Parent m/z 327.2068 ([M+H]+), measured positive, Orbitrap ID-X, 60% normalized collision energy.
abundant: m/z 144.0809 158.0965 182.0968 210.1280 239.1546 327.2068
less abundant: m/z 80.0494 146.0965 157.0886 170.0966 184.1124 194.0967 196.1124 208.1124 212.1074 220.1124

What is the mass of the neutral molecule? 326.1994. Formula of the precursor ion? C20H27N2O2+. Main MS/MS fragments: 239.1546 C16H19N2+, 158.0965 C11H12N+, 144.0809 C10H10N+. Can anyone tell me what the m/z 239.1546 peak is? C16H19N2+. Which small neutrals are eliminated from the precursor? C4H8O2 (C4H8O2) to 239.1546. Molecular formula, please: C20H26N2O2. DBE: 9. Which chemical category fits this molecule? Ajmaline-sarpagine alkaloids. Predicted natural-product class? Alkaloids; Tryptophan alkaloids; Corynanthe type. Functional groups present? alcohol, tertiary amine, aniline nitrogen, benzene ring, piperidine. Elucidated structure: CCC1C2CC3C4N(C)c5ccccc5C45CC(C2C5O)N3C1O. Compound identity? Aritmina. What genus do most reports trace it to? Rauvolfia.
